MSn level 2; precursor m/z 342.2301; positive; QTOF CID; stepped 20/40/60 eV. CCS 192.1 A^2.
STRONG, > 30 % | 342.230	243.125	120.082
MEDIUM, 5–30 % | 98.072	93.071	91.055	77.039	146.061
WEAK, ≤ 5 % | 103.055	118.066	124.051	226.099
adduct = [M+H]+
formula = C19H27N5O
smiles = CC1CCCN(Cc2ccc(CNC(=O)Nc3cnn(C)c3)cc2)C1
